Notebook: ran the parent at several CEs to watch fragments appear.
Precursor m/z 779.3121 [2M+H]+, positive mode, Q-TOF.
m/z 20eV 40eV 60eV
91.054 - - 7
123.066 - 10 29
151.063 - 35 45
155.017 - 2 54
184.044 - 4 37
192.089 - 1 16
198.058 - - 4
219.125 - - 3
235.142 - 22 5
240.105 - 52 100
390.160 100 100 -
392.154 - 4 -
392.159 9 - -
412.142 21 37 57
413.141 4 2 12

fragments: 240.105 C12H18NO2S+, 192.089 C8H10N5O+, 151.063 C6H7N4O+, 123.066 C5H7N4+
formula: C18H23N5O3S
smiles: Cc1ccc(S(=O)(=O)NC(CC(C)C)c2nc(-c3ccn(C)n3)no2)cc1
